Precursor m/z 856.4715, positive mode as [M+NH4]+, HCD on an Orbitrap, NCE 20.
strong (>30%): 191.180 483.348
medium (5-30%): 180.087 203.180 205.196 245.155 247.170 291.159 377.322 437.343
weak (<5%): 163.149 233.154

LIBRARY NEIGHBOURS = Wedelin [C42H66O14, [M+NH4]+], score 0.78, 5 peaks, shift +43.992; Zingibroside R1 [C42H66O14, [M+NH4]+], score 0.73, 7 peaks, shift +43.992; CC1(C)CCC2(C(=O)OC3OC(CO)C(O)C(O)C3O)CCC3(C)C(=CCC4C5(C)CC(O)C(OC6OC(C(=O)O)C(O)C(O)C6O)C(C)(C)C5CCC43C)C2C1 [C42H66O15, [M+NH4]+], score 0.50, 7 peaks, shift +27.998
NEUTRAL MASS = 838.4351
FORMULA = C43H66O16
RDBE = 11
CLASS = Terpene glycosides
NP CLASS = Terpenoids > Triterpenoids
GROUPS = carboxylic acid; ester; alcohol; methoxy; glycoside
SMILES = COC(=O)C1(C)CCC2(C(=O)OC3OC(CO)C(O)C(O)C3O)CCC3(C)C(=CCC4C5(C)CCC(OC6OC(C(=O)O)C(O)C(O)C6O)C(C)(C)C5CCC43C)C2C1
REPORTED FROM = Talinum fruticosum, Chenopodium quinoa
